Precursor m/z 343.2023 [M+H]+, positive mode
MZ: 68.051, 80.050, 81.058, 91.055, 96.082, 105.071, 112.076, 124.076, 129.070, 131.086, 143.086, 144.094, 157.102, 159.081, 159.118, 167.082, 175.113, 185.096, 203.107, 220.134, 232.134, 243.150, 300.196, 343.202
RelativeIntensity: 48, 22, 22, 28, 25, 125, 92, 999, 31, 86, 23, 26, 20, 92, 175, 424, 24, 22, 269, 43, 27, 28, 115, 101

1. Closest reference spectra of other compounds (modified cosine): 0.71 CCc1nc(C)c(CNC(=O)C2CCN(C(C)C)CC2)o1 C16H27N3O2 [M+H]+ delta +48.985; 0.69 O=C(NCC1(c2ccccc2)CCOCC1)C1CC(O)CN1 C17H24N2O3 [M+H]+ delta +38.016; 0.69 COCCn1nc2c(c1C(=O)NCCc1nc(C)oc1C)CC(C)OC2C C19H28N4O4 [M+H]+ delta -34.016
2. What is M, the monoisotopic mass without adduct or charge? 342.1943
3. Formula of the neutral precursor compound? C20H26N2O3
4. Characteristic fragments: 91.055 = benzyl/tropylium
5. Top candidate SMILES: CCc1onc(C)c1CNC(=O)C1CCCOC1c1ccc(C)cc1
6. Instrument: Bruker timsTOF Pro 2
7. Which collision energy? stepped 20/40/60 eV
8. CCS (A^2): 179.3
